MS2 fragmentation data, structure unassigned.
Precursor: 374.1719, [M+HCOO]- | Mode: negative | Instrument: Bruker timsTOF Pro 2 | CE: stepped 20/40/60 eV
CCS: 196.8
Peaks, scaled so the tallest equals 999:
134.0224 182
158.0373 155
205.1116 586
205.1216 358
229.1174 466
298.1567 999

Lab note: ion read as [M+HCOO]-, so M = 374.1719 - 44.9982 = 329.1737 Da.
formula_candidates=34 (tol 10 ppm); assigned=C18H23N3O3; error=-0.7 ppm; rdbe=9
MS2 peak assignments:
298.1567 C17H20N3O2-, loss of C2H4O3
205.1216 C13H17O2-, loss of C6H7N3O3
205.1116 C12H15NO2-, loss of C7H9N2O3
158.0373 C8H4N3O-, loss of C11H20O4
The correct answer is N-{4-[(5-cyclopropyl-1,2,4-oxadiazol-3-yl)methoxy]phenyl}-3,3-dimethylbutanamide, C18H23N3O3, SMILES CC(C)(C)CC(=O)Nc1ccc(OCc2noc(C3CC3)n2)cc1.
